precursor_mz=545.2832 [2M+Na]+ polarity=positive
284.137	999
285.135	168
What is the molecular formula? C14H19N3O2
MS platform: Bruker timsTOF Pro 2
Collision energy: stepped 20/40/60 eV
Collision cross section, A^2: 239.1
